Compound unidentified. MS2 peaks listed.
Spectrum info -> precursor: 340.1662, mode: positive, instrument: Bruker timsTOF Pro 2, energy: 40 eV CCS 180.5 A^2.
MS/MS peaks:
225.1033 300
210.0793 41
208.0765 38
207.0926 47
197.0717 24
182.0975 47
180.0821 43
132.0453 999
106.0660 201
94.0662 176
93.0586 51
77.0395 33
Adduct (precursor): [M+H]+. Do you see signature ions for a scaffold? 77.0395 = phenyl. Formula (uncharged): C19H21N3O3. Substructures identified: amide, urea, benzene ring. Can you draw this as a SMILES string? O=C(Nc1ccccc1)Nc1cccc(CNC(=O)C2CCOC2)c1.
